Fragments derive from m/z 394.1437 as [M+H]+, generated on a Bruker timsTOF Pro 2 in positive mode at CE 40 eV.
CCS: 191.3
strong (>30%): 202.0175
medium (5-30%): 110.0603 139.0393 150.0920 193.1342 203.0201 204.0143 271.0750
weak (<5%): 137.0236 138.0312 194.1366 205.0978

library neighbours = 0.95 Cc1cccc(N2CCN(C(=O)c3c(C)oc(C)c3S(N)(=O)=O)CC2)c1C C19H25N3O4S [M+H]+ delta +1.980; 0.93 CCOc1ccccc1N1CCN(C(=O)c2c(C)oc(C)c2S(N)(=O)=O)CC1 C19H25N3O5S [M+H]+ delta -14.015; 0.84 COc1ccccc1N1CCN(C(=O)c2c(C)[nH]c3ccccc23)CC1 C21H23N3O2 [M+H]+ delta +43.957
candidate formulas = C18H23N3O5S (+1.5 ppm), C15H22ClF2N5O3 (-3.8 ppm), C12H24N7O4PS (+4.1 ppm), C12H28NO11P (-9.1 ppm); 129 CHNOPSFCl formulas within 10 ppm
formula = C18H23N3O5S
fragments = 271.0750 C11H15N2O4S+; 205.0978 C11H13N2O2+; 202.0175 C7H8NO4S+; 193.1342 C11H17N2O+; 150.0920 C9H12NO+; 110.0603 C6H8NO+
smiles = COc1ccccc1N1CCN(C(=O)c2c(C)oc(C)c2S(N)(=O)=O)CC1
